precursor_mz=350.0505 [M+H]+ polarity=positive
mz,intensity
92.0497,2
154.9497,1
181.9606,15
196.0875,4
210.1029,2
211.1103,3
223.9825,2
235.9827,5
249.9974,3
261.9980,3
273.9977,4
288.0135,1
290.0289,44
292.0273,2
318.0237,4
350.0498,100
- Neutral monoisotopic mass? 349.0426
- Which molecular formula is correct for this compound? C15H16BrN3O2
- Fragmentation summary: 318.0237 C14H13BrN3O+, 290.0289 C13H13BrN3+, 273.9977 C12H9BrN3+, 235.9827 C9H7BrN3+, 196.0875 C12H10N3+
- Functional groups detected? ester, methoxy, benzene ring, aryl bromide
- Propose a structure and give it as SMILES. COC(=O)C1CCc2nnc(-c3cccc(Br)c3)n2CC1
- Instrument: Bruker timsTOF Pro 2
- CE: stepped 20/40/60 eV
- Collision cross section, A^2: 173.5
